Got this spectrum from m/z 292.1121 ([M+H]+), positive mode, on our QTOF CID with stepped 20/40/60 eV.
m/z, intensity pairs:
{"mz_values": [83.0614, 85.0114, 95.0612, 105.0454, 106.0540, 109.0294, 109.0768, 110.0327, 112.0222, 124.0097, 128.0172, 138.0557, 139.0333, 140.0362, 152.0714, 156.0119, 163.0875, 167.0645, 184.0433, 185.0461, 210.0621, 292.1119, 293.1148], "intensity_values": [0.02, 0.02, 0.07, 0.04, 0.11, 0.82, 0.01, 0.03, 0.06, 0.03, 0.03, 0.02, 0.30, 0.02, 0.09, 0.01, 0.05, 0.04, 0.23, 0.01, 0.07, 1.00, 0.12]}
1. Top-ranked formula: C14H17N3O2S
2. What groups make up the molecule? amide, thioether, furan, pyrazole
3. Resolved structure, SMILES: Cc1ccc(C(=O)N2CCSCC2c2cnn(C)c2)o1
4. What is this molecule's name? 3-(1-methyl-1H-pyrazol-4-yl)-4-(5-methylfuran-2-carbonyl)thiomorpholine
